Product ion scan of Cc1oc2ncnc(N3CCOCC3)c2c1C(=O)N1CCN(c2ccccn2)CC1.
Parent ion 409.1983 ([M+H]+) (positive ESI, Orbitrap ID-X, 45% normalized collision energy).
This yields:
mz,intensity
177.0661,12
190.0613,15
190.0977,19
200.0820,11
202.0613,23
218.0927,27
228.0771,11
246.0874,100
